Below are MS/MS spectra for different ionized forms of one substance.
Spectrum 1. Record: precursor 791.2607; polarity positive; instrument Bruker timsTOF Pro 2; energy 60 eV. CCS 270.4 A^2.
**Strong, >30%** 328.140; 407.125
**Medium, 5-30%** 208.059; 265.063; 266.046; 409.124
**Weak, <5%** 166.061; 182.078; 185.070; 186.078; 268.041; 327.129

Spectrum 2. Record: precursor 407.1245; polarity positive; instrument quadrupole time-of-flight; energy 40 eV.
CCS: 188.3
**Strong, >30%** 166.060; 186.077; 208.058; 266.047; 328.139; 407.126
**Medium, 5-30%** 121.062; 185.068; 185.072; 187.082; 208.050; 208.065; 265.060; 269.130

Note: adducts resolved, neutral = 384.1357 from 791.2607 as [2M+Na]+; 384.1353 from 407.1245 as [M+Na]+.
- Which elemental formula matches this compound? C17H24N2O6S
- Which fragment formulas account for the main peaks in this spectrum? from the [M+Na]+ precursor, 328.139 C16H21N2NaO4+, 208.058 C8H11NNaO4+, 186.077 C8H12NO4+, 166.060 C7H11NaO3+, 121.062 C6H10NaO+
- Which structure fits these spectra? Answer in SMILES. C1CC(CC(=O)O)(NC(=O)CN(c2ccccc2C)S(C)(=O)=O)CCO1
